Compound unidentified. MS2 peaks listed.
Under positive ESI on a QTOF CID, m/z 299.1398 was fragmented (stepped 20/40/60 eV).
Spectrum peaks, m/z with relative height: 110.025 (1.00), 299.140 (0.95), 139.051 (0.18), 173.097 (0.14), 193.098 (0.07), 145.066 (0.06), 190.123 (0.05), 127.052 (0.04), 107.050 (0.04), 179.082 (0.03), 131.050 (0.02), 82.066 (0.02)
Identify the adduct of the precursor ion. [M+H]+. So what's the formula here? C17H18N2O3. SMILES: Cc1ocnc1C(=O)N1CCC2(CCc3ccccc3O2)C1.
